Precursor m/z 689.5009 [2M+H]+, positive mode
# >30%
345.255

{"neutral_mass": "344.2464", "formula": "C21H32N2O2", "instrument": "Bruker timsTOF Pro 2", "collision_energy": "20 eV", "ccs": "274.5"}
